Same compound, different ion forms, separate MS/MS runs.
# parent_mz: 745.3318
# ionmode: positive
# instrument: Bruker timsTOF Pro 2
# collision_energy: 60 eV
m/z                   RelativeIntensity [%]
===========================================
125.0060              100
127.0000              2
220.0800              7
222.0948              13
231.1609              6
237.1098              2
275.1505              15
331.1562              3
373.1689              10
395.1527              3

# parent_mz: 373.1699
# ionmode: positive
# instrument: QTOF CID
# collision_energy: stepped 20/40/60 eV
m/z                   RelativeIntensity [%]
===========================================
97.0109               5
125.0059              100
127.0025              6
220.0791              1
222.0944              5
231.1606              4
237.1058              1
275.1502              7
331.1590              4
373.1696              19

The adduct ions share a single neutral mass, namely 372.1623 from 745.3318 as [2M+H]+, 372.1626 from 373.1699 as [M+H]+.
FORMULA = C19H24N4O2S
FRAGMENTS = from the [2M+H]+ precursor, 275.1505 C14H19N4O2+; 231.1609 C13H19N4+; 222.0948 C12H16NOS+; 220.0800 C12H14NOS+; 125.0060 C6H5OS+
SMILES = CC(=O)N(Cc1cncnc1)C1CCCN(C(=O)c2sccc2C)CC1
NAME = N-[1-(3-methylthiophene-2-carbonyl)azepan-4-yl]-N-[(pyrimidin-5-yl)methyl]acetamide
